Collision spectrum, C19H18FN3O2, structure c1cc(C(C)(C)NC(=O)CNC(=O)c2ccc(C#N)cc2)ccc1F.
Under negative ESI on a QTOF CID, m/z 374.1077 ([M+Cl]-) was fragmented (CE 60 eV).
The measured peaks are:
95.0303 (21)
99.0186 (8)
102.0351 (100)
141.0457 (6)
157.0125 (3)
157.0421 (7)
CCS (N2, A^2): 268.4
